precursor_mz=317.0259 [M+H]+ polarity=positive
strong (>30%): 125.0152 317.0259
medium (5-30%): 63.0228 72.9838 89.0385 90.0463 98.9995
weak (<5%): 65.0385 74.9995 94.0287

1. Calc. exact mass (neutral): 316.0186
2. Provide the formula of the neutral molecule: C14H9ClN4OS
3. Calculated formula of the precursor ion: C14H10ClN4OS+
4. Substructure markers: 125.0152 = chlorobenzyl
5. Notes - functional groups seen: benzene ring, furan, aryl chloride
6. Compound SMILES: Clc1ccc(Cc2nn3c(-c4ccco4)nnc3s2)cc1
7. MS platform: Orbitrap ID-X, MSn scans merged into one pseudo-MS2
8. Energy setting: NCE 20/40/45/60 merged
